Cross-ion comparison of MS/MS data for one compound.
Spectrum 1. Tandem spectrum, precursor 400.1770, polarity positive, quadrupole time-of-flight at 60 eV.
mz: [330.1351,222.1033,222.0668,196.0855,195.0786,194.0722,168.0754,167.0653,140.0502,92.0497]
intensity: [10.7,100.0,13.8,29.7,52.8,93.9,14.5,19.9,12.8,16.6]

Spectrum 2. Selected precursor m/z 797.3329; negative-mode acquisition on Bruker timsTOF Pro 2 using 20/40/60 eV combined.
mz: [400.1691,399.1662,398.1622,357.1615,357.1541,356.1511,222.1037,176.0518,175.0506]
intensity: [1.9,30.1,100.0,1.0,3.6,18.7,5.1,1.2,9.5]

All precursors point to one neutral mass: 399.1697 from 400.1770 as [M+H]+; 399.1701 from 797.3329 as [2M-H]-.
Elemental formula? C23H21N5O2
What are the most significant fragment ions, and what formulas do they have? from the [2M-H]- precursor, 398.1622 C23H20N5O2-; 356.1511 C21H18N5O-; 222.1037 C14H12N3-; 175.0506 C9H7N2O2-
Structure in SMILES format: n1(CC)ncc2c(C(=O)Nc3cccc(NC(C)=O)c3)cc(-c3ccccc3)nc21
What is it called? N-(3-acetamidophenyl)-1-ethyl-6-phenyl-1H-pyrazolo[3,4-b]pyridine-4-carboxamide
